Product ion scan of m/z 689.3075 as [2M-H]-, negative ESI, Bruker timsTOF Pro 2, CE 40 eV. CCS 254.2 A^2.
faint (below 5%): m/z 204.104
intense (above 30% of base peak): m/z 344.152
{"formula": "C19H23NO5", "fragments": "344.152 C19H22NO5-; 204.104 C12H14NO2-", "smiles": "O=C(O)C1CCC(C(=O)N2CCCC2c2cccc3c2OCCO3)C1", "name": "rac-(1R,3S)-3-[2-(2,3-dihydro-1,4-benzodioxin-5-yl)pyrrolidine-1-carbonyl]cyclopentane-1-carboxylic acid"}
